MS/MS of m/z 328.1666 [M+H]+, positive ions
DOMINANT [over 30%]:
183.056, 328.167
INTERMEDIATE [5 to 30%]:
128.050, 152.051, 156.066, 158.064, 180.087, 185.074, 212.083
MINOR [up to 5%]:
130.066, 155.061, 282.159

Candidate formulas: C11H21N9OS (+1.1 ppm), C9H23FN7O3P (+2.8 ppm), C18H21N3O3 (+3.2 ppm), C12H22N7O2P (+6.3 ppm); 35 CHNOPSFCl formulas within 10 ppm
Formula: C18H21N3O3
Assign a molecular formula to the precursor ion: C18H22N3O3+
Report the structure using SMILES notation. CCC(CC)(CNC(=O)c1cncnc1-c1ccccc1)C(=O)O
Instrument: Bruker timsTOF Pro 2
Which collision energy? 20/40/60 eV combined
Collision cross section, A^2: 181.0
